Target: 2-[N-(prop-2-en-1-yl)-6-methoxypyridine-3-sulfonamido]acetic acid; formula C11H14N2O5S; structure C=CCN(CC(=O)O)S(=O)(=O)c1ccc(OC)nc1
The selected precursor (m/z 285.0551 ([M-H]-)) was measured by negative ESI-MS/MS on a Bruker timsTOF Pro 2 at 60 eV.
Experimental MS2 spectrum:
Mass	int
76.0201	100
93.0228	27
108.0469	89
120.0443	5
CCS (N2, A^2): 162.5
